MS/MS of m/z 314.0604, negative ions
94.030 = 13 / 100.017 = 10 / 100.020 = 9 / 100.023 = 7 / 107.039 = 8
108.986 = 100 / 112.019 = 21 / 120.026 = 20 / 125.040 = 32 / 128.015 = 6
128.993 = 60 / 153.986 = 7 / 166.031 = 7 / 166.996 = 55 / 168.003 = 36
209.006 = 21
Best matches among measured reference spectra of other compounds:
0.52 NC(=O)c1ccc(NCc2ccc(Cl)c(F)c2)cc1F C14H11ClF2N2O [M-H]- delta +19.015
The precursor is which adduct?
[M-H]-
Anyone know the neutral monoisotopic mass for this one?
315.0674
Possible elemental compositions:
C14H15ClFNO4 (+1.0 ppm), C11H12F2N5O2P (-6.3 ppm), C13H10FN7S (-8.1 ppm), C10H19FNO5PS (-9.1 ppm); 64 CHNOPSFCl formulas within 10 ppm
Formula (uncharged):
C14H15ClFNO4
Main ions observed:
168.003 C8H4ClFN-, 166.996 C8H3ClFN-, 166.031 C8H5FNO2-, 128.993 C6H3ClF-, 120.026 C7H3FN-, 108.986 C6H2Cl-, 100.017 C4H4O3-, 94.030 C5H4NO-
What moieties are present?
ester; amide; methoxy; benzene ring; aryl fluoride; aryl chloride
Assigned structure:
COC(=O)C(NC(=O)C1CCOC1)c1ccc(Cl)c(F)c1
Library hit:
methyl 2-(4-chloro-3-fluorophenyl)-2-[(oxolan-3-yl)formamido]acetate
Instrument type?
Bruker timsTOF Pro 2
Energy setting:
60 eV
CCS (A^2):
166.9
